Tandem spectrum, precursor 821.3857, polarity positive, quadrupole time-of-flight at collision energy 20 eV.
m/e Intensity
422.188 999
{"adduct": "[2M+Na]+", "neutral_mass": "399.1980", "formula": "C22H29N3O2S", "precursor_ion": "C44H58N6NaO4S2+", "rdbe": "10"}
